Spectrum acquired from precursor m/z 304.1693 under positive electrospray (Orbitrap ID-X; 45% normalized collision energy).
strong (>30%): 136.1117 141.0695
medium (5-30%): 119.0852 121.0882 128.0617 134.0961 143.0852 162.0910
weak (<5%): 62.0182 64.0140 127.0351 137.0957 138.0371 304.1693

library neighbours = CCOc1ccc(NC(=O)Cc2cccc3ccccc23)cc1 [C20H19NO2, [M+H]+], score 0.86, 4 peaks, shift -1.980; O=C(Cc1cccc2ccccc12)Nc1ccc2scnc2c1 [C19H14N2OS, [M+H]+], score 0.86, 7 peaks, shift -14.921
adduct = [M+H]+
formula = C21H21NO
fragments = 143.0852 C11H11+; 141.0695 C11H9+; 136.1117 C9H14N+
smiles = Cc1cc(C)c(NC(=O)Cc2cccc3ccccc23)c(C)c1
